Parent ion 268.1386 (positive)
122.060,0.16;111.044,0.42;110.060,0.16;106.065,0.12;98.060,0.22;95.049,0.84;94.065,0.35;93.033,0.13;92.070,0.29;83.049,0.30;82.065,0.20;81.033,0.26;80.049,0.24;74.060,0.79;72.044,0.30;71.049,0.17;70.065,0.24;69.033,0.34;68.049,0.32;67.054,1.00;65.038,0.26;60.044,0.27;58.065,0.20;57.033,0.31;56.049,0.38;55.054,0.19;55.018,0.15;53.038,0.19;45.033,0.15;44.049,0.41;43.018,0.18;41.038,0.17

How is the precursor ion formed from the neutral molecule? [M+H]+. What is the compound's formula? C10H21NO7. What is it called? voglibose. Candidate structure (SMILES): OCC(CO)NC1CC(O)(CO)C(O)C(O)C1O. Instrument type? Orbitrap ID-X. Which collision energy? 60% (normalized).
